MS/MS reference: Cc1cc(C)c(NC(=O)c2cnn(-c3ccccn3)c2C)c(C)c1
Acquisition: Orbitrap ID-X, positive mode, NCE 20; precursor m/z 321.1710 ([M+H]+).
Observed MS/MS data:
strong (>30%): 321.1710 [C19H21N4O+]
medium (5-30%): 105.0329 158.1171 160.0865 [C9H10N3+] 186.0659 [C10H8N3O+]
